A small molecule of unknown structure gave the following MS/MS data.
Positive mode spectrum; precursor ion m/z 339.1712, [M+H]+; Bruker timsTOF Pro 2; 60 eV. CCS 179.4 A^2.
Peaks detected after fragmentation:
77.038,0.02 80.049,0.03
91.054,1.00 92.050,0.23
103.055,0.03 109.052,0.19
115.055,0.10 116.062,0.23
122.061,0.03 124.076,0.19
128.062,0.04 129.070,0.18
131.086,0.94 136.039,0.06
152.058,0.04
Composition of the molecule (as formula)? C20H22N2O3. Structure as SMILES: COc1ccc(C(N)=O)cc1NC(=O)CC1CCCc2ccccc21.
